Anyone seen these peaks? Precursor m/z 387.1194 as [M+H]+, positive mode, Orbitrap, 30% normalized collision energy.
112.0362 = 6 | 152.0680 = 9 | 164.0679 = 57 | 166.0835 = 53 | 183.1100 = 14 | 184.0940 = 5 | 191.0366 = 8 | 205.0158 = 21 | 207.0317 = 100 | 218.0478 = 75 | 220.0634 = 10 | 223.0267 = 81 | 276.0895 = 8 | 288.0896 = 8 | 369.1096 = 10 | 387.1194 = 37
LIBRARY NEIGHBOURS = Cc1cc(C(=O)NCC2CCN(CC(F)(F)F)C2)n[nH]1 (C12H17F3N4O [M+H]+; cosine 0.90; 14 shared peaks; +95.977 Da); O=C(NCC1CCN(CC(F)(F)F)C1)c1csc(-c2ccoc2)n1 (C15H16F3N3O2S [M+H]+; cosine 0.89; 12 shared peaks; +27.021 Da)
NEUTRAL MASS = 386.1121
FORMULA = C17H18ClF3N4O
PRECURSOR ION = C17H19ClF3N4O+
RDBE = 9
GROUPS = amide; tertiary amine; benzene ring; pyrrolidine; pyrazole; trifluoromethyl; aryl chloride
SMILES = O=C(NCC1CCN(CC(F)(F)F)C1)c1cc(-c2ccccc2Cl)n[nH]1
